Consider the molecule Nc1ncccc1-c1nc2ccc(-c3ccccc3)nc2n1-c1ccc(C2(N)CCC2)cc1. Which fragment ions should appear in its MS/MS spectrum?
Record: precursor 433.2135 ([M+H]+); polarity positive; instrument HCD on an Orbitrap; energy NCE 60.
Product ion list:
#Product m/z, I(rel)
388.156, 100
416.188, 32
371.129, 24
271.098, 23
246.102, 17
269.107, 14
282.115, 14
374.165, 12
